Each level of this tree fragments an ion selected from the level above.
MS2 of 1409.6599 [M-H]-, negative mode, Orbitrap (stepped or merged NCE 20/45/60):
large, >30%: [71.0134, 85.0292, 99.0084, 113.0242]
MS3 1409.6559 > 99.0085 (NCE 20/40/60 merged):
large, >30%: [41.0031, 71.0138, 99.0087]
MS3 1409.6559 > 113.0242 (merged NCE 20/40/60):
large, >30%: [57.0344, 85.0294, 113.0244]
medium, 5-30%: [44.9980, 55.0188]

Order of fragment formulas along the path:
C66H105O32- -(C62H102O29)-> C4H3O3-
C66H105O32- -(C61H100O29)-> C5H5O3-
1. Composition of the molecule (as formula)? C66H106O32
2. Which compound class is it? Prenol lipids / Terpene glycosides
3. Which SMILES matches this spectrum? CC1OC(OC2C(C)OC(OC3C(OC(=O)C45CCC(C)(C)CC4C4=CCC6C7(C)CCC(OC8OC(C(=O)O)C(O)C(O)C8OC8OC(CO)C(O)C(OC9OC(C)C(O)C(O)C9O)C8O)C(C)(CO)C7CCC6(C)C4(C)CC5)OC(CO)C(O)C3O)C(O)C2O)C(O)C(O)C1O
